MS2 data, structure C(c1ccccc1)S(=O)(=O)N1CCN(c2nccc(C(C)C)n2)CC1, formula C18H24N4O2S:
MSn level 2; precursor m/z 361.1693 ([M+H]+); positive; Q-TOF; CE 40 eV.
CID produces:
    ion at 91.054, 100 = C7H7+
    ion at 138.103, 15 = C7H12N3+
    ion at 149.095, 2
    ion at 150.103, 2 = C8H12N3+
    ion at 164.119, 15 = C9H14N3+
    ion at 188.119, 2 = C11H14N3+
    ion at 205.146, 14 = C11H17N4+
